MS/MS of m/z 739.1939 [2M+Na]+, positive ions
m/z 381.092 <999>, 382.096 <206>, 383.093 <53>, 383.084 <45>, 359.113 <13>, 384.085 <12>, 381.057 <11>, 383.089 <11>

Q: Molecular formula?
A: C15H22N2O4S2
Q: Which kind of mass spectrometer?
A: Bruker timsTOF Pro 2
Q: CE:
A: 20 eV
Q: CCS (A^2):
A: 246.5
